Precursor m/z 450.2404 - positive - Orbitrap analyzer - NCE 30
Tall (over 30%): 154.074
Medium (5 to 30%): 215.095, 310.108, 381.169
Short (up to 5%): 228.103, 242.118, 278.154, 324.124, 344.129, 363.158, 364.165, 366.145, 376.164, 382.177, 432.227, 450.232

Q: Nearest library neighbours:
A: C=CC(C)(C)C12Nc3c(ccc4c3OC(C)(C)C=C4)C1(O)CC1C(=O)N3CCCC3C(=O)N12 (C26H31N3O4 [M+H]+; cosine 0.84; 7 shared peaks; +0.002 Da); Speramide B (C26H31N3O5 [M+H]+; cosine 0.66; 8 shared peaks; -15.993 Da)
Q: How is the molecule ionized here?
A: [M+H]+
Q: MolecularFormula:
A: C26H31N3O4
Q: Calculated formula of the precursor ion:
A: C26H32N3O4+
Q: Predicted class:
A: Benzopyrans / 1-benzopyrans
Q: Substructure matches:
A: lactam, benzene ring, piperazine, pyrrolidine
Q: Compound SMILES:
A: C=CC(C)(C)C1(CC2NC(=O)C3CCCN3C2=O)C(=O)Nc2cc3c(cc21)C=CC(C)(C)O3
Q: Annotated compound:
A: Asperversiamide H
Q: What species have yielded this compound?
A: Aspergillus versicolor
